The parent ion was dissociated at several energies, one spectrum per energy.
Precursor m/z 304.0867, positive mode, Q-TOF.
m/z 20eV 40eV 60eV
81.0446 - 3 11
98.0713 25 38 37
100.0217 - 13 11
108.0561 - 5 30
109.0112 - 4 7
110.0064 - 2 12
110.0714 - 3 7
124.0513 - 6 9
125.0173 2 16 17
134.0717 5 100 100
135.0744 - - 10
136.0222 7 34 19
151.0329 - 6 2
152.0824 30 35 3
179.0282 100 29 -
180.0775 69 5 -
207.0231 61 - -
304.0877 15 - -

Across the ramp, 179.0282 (C8H7N2OS+) is the base peak at the low end and 134.0717 (C7H8N3+) at the high end.
1. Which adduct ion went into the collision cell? [M+H]+
2. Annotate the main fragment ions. 207.0231 C9H7N2O2S+, 179.0282 C8H7N2OS+, 152.0824 C7H10N3O+, 134.0717 C7H8N3+, 125.0173 C5H5N2S+, 108.0561 C5H6N3+, 98.0713 C4H8N3+, 81.0446 C4H5N2+
3. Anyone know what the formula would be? C13H13N5O2S
4. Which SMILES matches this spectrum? Cn1ccc(NC(=O)CCc2nc(-c3ccsc3)no2)n1
